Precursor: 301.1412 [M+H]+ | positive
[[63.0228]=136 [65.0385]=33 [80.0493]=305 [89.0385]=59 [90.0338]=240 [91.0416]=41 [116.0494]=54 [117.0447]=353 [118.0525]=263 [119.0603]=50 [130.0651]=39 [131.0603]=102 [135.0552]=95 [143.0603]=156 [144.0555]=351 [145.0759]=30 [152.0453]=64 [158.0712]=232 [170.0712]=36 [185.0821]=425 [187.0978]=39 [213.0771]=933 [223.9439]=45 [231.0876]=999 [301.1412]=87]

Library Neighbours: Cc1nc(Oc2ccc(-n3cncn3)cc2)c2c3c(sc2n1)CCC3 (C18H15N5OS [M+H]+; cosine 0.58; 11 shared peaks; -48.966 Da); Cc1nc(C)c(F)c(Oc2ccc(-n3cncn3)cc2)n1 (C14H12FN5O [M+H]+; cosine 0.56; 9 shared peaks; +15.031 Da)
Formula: C14H16N6O2
Fragments: 143.0603 C9H7N2+; 90.0338 C6H4N+; 80.0493 C5H6N+
Groups: ester; pyridine
Smiles: CC1=C(C(=O)OC(C)C)C(c2cccnc2)n2nnnc2N1
Name: isopropyl 5-methyl-7-(3-pyridinyl)-4,7-dihydrotetraazolo[1,5-a]pyrimidine-6-carboxylate
Instrument: Orbitrap ID-X, MSn scans merged into one pseudo-MS2
Collision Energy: merged NCE 20/30/40/60
